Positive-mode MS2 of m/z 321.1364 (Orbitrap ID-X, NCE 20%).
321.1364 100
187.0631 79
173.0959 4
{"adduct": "[M+H]+", "formula": "C17H21ClN2O2", "smiles": "Cc1nn(CC(O)COc2ccc3c(c2)CCC3)c(C)c1Cl"}
